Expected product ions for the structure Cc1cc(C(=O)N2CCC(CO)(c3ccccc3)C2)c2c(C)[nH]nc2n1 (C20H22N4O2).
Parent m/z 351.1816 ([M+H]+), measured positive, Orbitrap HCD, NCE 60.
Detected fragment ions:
DOMINANT [30-100%]:
147.0788 [C8H9N3+] / 148.0866 [C8H10N3+] / 203.0926 [C10H11N4O+]
INTERMEDIATE [5-30%]:
146.0710 [C8H8N3+] / 120.0804 [C8H10N+] / 176.0817 [C9H10N3O+] / 133.0632 [C7H7N3+] / 91.0539 [C7H7+]
